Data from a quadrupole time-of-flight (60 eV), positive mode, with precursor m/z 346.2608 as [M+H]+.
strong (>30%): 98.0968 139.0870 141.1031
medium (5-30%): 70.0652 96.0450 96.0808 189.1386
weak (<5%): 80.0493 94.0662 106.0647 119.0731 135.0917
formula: C19H31N5O
smiles: CN1CCC(NC(=O)NC2CCN(CCc3ccncc3)CC2)CC1
